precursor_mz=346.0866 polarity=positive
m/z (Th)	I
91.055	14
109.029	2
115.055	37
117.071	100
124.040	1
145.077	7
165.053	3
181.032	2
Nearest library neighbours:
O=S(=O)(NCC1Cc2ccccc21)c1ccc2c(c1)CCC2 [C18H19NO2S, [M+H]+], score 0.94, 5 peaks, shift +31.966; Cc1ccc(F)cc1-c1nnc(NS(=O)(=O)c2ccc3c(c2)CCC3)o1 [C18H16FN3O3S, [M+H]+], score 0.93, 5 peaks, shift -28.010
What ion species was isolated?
[M+H]+
Give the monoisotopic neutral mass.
345.0783
Candidate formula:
C16H15N3O4S
Which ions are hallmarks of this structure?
91.055 = benzyl/tropylium
Anyone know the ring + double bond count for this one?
11
What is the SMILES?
Cc1occc1-c1nnc(NS(=O)(=O)c2ccc3c(c2)CCC3)o1
Which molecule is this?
N-[5-(2-methylfuran-3-yl)-1,3,4-oxadiazol-2-yl]-2,3-dihydro-1H-indene-5-sulfonamide
Instrument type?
Bruker timsTOF Pro 2
Which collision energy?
40 eV
Collision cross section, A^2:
183.0
